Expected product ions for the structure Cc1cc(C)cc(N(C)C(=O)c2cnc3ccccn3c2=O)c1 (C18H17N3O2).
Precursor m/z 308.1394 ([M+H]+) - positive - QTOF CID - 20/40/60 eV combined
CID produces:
1) [308.140] 14 C18H18N3O2+
2) [204.102] 3
3) [173.035] 100 C9H5N2O2+
4) [162.092] 2 C10H12NO+
5) [134.098] 2 C9H12N+
6) [105.045] 15
7) [78.035] 35
